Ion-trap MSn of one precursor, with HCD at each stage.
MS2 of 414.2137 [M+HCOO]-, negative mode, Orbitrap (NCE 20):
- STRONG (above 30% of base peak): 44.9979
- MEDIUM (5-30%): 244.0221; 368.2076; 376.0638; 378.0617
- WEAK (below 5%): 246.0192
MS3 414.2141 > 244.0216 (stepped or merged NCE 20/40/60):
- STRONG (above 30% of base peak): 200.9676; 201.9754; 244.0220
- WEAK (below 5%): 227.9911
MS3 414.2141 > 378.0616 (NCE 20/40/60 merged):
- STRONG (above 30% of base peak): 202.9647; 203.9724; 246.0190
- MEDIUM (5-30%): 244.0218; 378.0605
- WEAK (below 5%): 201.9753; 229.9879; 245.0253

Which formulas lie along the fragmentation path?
C21H28N5O4- -(H20O)-> C21H8N5O3-
Q: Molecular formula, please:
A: C20H27N5O2
Q: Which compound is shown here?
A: cilostazol
Q: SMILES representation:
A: O=C1CCc2cc(OCCCCc3nnnn3C3CCCCC3)ccc2N1
